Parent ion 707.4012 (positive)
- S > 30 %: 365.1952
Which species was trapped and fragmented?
[2M+Na]+
Composition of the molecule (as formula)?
C19H26N4O2
Peak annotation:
365.1952 C19H26N4NaO2+
MS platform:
Bruker timsTOF Pro 2
CE:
40 eV
CCS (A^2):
273.6
